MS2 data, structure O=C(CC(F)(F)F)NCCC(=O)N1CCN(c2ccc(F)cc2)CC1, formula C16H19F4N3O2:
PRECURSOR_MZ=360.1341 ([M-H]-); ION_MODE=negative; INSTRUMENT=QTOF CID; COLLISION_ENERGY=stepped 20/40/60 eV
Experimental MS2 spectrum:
>30%:
126.0174 [C3H3F3NO-], 360.1349 [C16H18F4N3O2-]
5-30%:
179.0981 [C10H12FN2-]
Ion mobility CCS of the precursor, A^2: 183.2
